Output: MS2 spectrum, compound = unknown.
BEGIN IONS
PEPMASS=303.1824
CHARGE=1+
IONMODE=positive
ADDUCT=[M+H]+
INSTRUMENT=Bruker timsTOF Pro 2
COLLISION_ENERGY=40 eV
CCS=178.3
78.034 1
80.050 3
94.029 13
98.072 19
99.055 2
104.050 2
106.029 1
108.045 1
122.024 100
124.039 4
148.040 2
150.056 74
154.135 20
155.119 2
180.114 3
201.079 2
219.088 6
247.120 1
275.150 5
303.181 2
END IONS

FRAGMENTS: 154.135 C8H16N3+, 150.056 C8H8NO2+, 122.024 C6H4NO2+, 98.072 C4H8N3+, 94.029 C5H4NO+
FORMULA: C16H22N4O2
SMILES: CCOc1ncccc1C(=O)Nc1cc(C(C)(C)C)nn1C
